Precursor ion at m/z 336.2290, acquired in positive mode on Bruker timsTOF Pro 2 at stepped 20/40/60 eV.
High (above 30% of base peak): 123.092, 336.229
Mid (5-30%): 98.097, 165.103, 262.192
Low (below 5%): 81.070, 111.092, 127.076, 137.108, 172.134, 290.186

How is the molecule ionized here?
[M+H]+
Deduce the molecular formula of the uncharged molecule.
C18H29N3O3
Canonical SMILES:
O=C(CCc1c(C)nn(C)c1C)NC1(C(=O)OCC)CCCCC1
Name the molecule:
ethyl 1-[3-(1,3,5-trimethyl-1H-pyrazol-4-yl)propanamido]cyclohexane-1-carboxylate
